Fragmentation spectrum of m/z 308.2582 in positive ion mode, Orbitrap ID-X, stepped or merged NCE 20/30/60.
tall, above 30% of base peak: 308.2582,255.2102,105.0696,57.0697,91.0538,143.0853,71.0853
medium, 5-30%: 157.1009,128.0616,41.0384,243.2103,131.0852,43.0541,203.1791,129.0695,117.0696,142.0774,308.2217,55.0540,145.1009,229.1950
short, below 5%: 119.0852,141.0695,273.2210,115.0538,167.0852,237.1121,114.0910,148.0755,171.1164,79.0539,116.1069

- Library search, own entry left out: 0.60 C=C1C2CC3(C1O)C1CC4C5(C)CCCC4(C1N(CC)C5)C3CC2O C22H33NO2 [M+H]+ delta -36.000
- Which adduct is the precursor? [M+H]+
- Formulas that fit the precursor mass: C19H33NO2 (-0.7 ppm), C14H34ClN5 (+2.1 ppm), C12H33N7S (-2.9 ppm), C12H30FN7O (+4.4 ppm), C16H34FNO3 (-4.4 ppm)
- What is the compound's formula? C19H33NO2
- Identify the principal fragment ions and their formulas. 255.2102 C19H27+; 143.0853 C11H11+; 105.0696 C8H9+; 91.0538 C7H7+; 57.0697 C4H9+
- Please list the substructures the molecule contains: alcohol, primary amine, benzene ring, long alkyl chain
- What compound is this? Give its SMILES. CCCCCCCCc1ccc(CCC(N)(CO)CO)cc1
- Name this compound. Fingolimod
